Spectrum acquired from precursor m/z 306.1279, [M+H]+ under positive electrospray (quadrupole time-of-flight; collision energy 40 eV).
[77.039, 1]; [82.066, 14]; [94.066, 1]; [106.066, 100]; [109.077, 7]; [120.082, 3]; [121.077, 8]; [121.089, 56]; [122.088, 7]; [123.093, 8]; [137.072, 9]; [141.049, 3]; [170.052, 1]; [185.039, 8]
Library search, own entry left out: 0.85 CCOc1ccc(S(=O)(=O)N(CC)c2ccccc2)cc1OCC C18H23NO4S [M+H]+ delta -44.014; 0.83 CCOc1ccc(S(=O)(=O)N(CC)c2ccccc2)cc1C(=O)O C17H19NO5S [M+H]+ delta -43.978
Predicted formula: C15H19N3O2S
Identify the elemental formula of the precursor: C15H20N3O2S+
Write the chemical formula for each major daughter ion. 141.049 C6H9N2S+; 123.093 C7H11N2+; 121.089 C8H11N+; 121.077 C7H9N2+; 120.082 C8H10N+; 109.077 C6H9N2+; 106.066 C7H8N+
Interpret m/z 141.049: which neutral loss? C9H11NO2
Give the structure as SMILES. CCc1ccccc1NS(=O)(=O)c1cn2c(n1)CCCC2
